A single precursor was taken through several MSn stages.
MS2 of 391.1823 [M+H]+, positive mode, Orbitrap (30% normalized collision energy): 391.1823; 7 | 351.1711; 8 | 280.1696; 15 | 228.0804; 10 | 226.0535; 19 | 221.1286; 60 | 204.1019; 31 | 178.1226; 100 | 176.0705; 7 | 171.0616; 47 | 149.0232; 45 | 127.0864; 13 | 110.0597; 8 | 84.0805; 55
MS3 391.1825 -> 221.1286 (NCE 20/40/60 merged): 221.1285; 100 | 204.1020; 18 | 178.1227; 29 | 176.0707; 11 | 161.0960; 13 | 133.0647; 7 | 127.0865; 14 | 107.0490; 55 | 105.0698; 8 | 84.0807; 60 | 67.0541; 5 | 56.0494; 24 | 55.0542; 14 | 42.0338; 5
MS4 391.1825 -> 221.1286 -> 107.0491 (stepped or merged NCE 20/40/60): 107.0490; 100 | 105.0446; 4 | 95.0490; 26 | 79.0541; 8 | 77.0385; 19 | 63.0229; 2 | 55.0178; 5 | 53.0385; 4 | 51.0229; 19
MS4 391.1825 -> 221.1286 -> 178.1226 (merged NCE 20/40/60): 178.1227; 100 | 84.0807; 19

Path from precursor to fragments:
C21H25F2N2O3+ -(C9H8F2O)-> C12H17N2O2+ -(C5H10N2O)-> C7H7O+
C21H25F2N2O3+ -(C9H8F2O)-> C12H17N2O2+ -(CHNO)-> C11H16NO+
Determine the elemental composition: C21H24F2N2O3. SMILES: CC(NC(=O)N1CCC(c2ccc(O)cc2)CC1)c1cccc(OC(F)F)c1.
